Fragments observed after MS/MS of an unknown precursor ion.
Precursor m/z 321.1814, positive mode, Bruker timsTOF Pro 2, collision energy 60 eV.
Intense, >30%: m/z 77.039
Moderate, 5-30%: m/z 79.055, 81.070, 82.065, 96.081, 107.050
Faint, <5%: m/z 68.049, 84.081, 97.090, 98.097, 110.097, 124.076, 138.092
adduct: [M+H]+
fragments: 107.050 C7H7O+, 79.055 C6H7+, 77.039 C6H5+
diagnostic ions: 77.039 = phenyl
formula: C17H24N2O4
smiles: CN(CC(=O)O)C1CCCN(C(=O)COc2ccccc2)CC1
